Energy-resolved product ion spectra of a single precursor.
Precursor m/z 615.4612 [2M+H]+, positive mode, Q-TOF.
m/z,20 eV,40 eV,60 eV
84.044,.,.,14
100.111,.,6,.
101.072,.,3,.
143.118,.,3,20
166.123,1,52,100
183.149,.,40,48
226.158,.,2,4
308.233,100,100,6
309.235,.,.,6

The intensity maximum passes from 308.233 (C17H30N3O2+) at low energy to 166.123 (C10H16NO+) at high energy.
For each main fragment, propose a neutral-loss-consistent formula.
308.233 C17H30N3O2+, 183.149 C10H19N2O+, 166.123 C10H16NO+, 143.118 C7H15N2O+, 84.044 C4H6NO+
What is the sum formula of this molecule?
C17H29N3O2
Identify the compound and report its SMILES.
O=C(NC1CCCCC1)NC1CC(=O)N(C2CCCCC2)C1
